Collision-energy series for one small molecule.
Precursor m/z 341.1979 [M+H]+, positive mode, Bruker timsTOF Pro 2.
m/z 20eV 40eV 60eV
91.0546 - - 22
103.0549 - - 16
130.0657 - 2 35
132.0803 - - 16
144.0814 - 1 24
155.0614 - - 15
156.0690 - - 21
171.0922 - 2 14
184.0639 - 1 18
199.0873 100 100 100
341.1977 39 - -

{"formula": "C19H24N4O2", "smiles": "Cc1ccccc1-n1ncc(C(=O)N2CC3OCCN(C)C3C2)c1C"}
